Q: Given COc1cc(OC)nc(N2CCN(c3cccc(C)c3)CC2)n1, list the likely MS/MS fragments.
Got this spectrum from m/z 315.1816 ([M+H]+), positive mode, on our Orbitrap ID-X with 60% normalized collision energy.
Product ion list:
strong (>30%): 83.060 [C4H7N2+] 119.072 [C8H9N+] 134.096 [C9H12N+] 139.074 [C6H9N3O+] 167.068 [C7H9N3O2+] 182.092 [C8H12N3O2+]
medium (5-30%): 91.054 [C7H7+] 100.039 118.065 [C8H8N+] 126.054 132.080 [C9H10N+] 137.058 [C6H7N3O+] 139.050 [C6H7N2O2+] 150.066 [C7H8N3O+] 166.061 [C7H8N3O2+] 208.108 [C10H14N3O2+]
